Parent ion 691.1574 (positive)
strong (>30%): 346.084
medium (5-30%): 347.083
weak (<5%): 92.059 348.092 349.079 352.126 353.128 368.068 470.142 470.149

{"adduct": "[2M+H]+", "formula": "C14H14F3N3O2S", "smiles": "c1nn(-c2cccc(C(F)(F)F)c2)cc1S(=O)(=O)NC1(C)CC1", "instrument": "Bruker timsTOF Pro 2", "collision_energy": "40 eV", "ccs": "251.2"}
